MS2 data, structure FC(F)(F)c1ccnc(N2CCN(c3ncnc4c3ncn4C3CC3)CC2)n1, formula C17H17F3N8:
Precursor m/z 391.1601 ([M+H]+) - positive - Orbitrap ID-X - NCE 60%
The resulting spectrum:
strong (>30%): 202.1087 190.0585 216.0743
medium (5-30%): 162.0773 160.0617 161.0692 170.0523 175.0978
